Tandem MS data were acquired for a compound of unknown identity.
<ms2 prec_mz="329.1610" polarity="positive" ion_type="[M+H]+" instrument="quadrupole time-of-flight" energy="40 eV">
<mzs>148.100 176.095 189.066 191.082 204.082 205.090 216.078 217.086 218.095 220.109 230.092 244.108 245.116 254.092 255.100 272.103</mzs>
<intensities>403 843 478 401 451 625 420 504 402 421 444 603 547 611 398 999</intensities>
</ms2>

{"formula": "C17H20N4O3", "smiles": "C(=O)(Nc1c(C)noc1CC)c1cc(C(C)C)nc2onc(C)c12"}
